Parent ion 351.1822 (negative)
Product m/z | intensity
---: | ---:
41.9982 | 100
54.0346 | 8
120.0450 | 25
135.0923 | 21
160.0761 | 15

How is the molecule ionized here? [M-H]-. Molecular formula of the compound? C20H24N4O2. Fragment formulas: 160.0761 C10H10NO-, 135.0923 C8H11N2-, 120.0450 C7H6NO-, 54.0346 C3H4N-, 41.9982 CNO-. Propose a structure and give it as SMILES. Cn1nc2c(c1CNC(=O)c1cccc(C(=O)NC3CC3)c1)CCCC2. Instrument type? Orbitrap ID-X. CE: NCE 60.
